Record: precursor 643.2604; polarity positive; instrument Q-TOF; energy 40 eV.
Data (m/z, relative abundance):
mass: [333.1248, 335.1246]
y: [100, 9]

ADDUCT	[2M+Na]+
FORMULA	C15H22N2O3S
RDBE	6
